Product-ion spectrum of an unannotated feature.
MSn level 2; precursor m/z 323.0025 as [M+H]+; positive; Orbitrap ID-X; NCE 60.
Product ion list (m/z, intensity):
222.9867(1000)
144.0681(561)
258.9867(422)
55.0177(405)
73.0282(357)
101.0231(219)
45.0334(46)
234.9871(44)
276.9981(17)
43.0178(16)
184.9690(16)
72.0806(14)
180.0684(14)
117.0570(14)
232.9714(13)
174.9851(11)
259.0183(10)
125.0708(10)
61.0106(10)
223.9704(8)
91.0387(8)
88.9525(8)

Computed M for [M+H]+: 323.0025 - 1.0073 = 321.9952
The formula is C13H11BrN2O3 (-0.3 ppm, RDBE 9).
What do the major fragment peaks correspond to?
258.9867 C12H8BrN2+, loss of CH4O3
234.9871 C10H8BrN2+, loss of C3H4O3
222.9867 C9H8BrN2+, loss of C4H4O3
144.0681 C9H8N2+, loss of C4H4BrO3
101.0231 C4H5O3+, loss of C9H7BrN2
73.0282 C3H5O2+, loss of C10H7BrN2O
55.0177 C3H3O+, loss of C10H9BrN2O2
45.0334 C2H5O+, loss of C11H7BrN2O2
Substructure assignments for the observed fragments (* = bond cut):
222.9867 *Nc1ccc(Br)c2cccnc12
144.0681 *Nc1ccc(*)c2cccnc12
101.0231 *C(=O)CCC(=O)O
73.0282 *CCC(=O)O
Solution: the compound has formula C13H11BrN2O3 and SMILES O=C(O)CCC(=O)Nc1ccc(Br)c2cccnc12.
